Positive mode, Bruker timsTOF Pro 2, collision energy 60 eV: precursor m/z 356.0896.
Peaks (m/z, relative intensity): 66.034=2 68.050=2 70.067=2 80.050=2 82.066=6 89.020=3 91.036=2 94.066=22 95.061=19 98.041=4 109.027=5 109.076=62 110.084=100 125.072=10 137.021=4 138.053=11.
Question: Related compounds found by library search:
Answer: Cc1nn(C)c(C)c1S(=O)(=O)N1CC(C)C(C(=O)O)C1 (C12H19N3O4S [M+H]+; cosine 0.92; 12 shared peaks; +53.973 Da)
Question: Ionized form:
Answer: [M+H]+
Question: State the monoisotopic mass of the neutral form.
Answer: 355.0814
Question: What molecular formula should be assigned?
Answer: C12H16F3N3O4S
Question: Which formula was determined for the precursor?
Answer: C12H17F3N3O4S+
Question: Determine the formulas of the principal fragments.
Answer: 138.053 C5H7F3N+; 137.021 C5H4F3O+; 110.084 C6H10N2+; 109.076 C6H9N2+; 109.027 C4H4F3+
Question: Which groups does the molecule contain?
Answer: carboxylic acid, sulfonamide, pyrrolidine, pyrazole, trifluoromethyl
Question: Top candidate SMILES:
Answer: Cc1nn(C)c(C)c1S(=O)(=O)N1CC(C(=O)O)C(C(F)(F)F)C1
